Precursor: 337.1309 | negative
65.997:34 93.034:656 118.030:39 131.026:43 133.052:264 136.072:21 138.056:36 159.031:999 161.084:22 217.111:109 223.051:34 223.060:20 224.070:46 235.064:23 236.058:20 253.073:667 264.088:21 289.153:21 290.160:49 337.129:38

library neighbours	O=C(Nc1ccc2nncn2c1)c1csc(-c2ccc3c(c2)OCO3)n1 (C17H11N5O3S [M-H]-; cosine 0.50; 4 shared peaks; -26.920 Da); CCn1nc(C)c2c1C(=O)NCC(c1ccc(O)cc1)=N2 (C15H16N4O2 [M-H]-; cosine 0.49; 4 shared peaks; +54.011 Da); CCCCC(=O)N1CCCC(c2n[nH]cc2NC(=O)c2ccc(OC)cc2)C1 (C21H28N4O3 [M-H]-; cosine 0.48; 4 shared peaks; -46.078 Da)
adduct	[M-H]-
formula	C18H18N4O3
precursor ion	C18H17N4O3-
groups	amide, benzene ring, pyridine
smiles	O=C(Nc1ccc2nncn2c1)c1ccccc1OCC1CCCO1
instrument	Bruker timsTOF Pro 2
collision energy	40 eV
ccs	182.1
